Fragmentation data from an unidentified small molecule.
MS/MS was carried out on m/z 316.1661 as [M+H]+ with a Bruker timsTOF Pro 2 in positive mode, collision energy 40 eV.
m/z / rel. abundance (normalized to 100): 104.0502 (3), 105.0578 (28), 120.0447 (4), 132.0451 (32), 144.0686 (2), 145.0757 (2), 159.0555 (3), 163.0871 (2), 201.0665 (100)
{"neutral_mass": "315.1583", "precursor_ion": "C17H22N3O3+", "fragments": "201.0665 C11H9N2O2+, 132.0451 C8H6NO+, 105.0578 C7H7N+", "formula": "C17H21N3O3", "rdbe": "9", "groups": "amide, aniline nitrogen, benzene ring", "smiles": "CN(C(=O)c1ccc(NCc2ccon2)cc1)C1CCOCC1", "name": "N-methyl-N-(oxan-4-yl)-4-{[(1,2-oxazol-3-yl)methyl]amino}benzamide"}
